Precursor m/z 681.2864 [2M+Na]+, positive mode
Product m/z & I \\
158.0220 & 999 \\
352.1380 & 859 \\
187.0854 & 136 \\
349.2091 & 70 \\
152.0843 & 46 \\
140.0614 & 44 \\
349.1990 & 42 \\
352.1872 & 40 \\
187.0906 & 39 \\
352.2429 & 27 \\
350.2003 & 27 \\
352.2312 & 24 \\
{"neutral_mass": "329.1488", "formula": "C16H19N5O3", "smiles": "COc1ccnc(N2CCN(C(=O)c3ccc(C)[nH]c3=O)CC2)n1", "instrument": "Bruker timsTOF Pro 2", "collision_energy": "60 eV", "ccs": "259.8"}
